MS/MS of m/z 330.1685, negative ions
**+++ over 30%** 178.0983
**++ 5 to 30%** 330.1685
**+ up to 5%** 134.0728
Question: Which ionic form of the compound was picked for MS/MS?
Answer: [M-H]-
Question: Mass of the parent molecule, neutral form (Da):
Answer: 331.1757
Question: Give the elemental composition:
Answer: C15H21N7O2
Question: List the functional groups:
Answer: urea; pyridine; morpholine
Question: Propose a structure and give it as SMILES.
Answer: c1(N2CCOCC2)ccc(NC(=O)NCc2nncn2CC)cn1
Question: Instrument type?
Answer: Bruker timsTOF Pro 2
Question: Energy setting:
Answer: 20 eV
Question: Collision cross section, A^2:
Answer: 187.2
